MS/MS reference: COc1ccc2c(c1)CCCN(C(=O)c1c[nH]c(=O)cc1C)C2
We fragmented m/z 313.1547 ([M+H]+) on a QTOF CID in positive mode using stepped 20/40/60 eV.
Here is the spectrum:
<mass>80.051 108.046 135.081 136.040 161.097 176.108 178.124 313.155</mass>
<i>0.04 0.15 0.22 0.47 0.07 0.16 0.06 1.00</i>
<annotation>"C5H6N+" "C6H6NO+" "C9H11O+" "C7H6NO2+" "C11H13O+" "C11H14NO+" "C11H16NO+" "C18H21N2O3+"</annotation>
Collision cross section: 176.1
